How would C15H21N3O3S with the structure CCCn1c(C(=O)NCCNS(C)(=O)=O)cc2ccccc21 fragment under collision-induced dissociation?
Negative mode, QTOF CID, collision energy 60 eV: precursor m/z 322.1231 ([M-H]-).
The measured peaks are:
strong (>30%): 78.974 93.997 116.051
